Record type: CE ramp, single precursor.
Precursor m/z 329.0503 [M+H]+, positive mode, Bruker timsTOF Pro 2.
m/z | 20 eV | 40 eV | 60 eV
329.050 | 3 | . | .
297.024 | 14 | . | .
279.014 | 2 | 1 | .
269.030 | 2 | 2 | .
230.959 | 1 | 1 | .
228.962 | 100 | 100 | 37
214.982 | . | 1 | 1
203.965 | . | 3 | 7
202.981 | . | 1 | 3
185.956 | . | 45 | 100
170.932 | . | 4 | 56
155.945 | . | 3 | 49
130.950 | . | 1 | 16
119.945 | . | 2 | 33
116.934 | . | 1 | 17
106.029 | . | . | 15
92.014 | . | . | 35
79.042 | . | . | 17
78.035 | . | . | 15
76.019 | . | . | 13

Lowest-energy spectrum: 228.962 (C7H6BrN2O2+) on top. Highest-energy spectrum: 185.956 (C6H5BrNO+) on top.
{"formula": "C13H17BrN2O3", "smiles": "O(C)C(C)(C(=O)Nc1cc(OC)c(Br)cn1)C1CC1"}
